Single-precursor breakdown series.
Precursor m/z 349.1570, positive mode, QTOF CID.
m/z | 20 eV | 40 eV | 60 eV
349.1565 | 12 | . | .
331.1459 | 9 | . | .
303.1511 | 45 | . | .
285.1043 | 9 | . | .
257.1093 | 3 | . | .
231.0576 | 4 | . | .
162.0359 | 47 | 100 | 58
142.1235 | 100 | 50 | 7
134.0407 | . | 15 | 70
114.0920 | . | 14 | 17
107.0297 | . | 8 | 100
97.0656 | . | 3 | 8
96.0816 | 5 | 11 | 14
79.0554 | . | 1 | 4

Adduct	[M+H]+
Fragments	303.1511 C17H20FN2O2+, 162.0359 C9H5FNO+, 142.1235 C8H16NO+, 134.0407 C8H5FN+, 114.0920 C6H12NO+, 96.0816 C6H10N+
Formula	C18H21FN2O4
Name	3-ethoxy-1-(5-fluoro-1H-indole-2-amido)-2,2-dimethylcyclobutane-1-carboxylic acid
Smiles	CCOC1CC(NC(=O)c2cc3cc(F)ccc3[nH]2)(C(=O)O)C1(C)C
